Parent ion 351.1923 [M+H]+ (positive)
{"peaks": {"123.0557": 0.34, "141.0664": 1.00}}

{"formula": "C19H22N6O", "fragments": "123.0557 C6H7N2O+", "groups": "amide, benzene ring, piperidine, pyrazole", "smiles": "Cc1cc(C(=O)N2CCC(c3nc(-c4ccccc4)n[nH]3)CC2)nn1C", "instrument": "Orbitrap ID-X", "collision_energy": "NCE 45%"}
